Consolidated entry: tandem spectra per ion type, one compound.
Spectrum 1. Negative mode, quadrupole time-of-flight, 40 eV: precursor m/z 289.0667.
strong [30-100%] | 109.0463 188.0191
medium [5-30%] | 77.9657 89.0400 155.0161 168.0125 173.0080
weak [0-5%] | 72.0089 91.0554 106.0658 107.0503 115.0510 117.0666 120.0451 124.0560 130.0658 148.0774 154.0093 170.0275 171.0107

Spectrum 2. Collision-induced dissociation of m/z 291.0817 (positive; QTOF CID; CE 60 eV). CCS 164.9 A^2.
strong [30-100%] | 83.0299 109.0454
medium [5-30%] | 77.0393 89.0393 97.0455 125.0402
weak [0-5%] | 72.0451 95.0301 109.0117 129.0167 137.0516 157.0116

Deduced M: 290.0740 from 289.0667 as [M-H]-, 290.0744 from 291.0817 as [M+H]+.
1. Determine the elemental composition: C11H15FN2O4S
2. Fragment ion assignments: from the [M+H]+ precursor, 109.0454 C7H6F+; 97.0455 C6H6F+; 95.0301 C6H4F+
3. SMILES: Cc1ccc(S(=O)(=O)NCC(=O)NCCO)c(F)c1
